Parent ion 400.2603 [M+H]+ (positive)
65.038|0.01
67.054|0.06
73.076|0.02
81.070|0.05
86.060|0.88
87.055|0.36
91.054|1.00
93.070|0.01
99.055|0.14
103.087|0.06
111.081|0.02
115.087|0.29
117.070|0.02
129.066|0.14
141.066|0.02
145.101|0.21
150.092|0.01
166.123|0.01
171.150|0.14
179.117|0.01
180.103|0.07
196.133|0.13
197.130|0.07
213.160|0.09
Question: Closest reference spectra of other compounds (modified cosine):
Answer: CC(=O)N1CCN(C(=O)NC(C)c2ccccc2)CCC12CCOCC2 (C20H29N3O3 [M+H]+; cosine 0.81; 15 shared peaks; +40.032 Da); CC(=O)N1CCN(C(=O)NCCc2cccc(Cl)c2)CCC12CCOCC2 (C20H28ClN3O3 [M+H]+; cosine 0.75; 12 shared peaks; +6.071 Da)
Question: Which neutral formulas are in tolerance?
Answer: C23H33N3O3 (+2.1 ppm), C21H30FN7 (-4.1 ppm), C16H38N3O6P (+8.0 ppm); 46 CHNOPSFCl formulas within 10 ppm
Question: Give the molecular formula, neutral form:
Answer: C23H33N3O3
Question: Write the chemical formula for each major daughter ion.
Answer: 171.150 C9H19N2O+; 145.101 C11H13+; 129.066 C5H9N2O2+; 115.087 C5H11N2O+; 99.055 C4H7N2O+; 91.054 C7H7+; 87.055 C3H7N2O+; 86.060 C4H8NO+
Question: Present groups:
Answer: amide, urea, benzene ring
Question: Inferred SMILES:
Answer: CC(=O)N1CCN(C(=O)NC(c2ccccc2)C2CCC2)CCC12CCOCC2
Question: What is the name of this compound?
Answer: 7-acetyl-N-[cyclobutyl(phenyl)methyl]-3-oxa-7,10-diazaspiro[5.6]dodecane-10-carboxamide
Question: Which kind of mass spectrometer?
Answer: Bruker timsTOF Pro 2
Question: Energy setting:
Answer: 40 eV
Question: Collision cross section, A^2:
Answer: 192.9
